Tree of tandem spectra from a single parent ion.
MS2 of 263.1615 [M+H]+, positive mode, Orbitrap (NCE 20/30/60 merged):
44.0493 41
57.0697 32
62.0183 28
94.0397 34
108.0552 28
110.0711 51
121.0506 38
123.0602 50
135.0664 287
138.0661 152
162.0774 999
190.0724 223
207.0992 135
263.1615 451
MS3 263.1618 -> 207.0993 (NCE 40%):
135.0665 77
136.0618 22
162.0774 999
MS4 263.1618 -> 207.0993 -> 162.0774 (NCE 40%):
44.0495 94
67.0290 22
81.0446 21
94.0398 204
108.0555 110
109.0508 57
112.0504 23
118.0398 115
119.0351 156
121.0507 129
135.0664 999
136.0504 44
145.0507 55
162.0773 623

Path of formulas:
C12H19N6O+ -(C4H8)-> C8H11N6O+ -(CH3NO)-> C7H8N5+
Molecular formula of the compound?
C12H18N6O
Which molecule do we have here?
N-tert-butyl-2-[(7H-purin-6-yl)amino]propanamide
SMILES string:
CC(Nc1ncnc2nc[nH]c12)C(=O)NC(C)(C)C
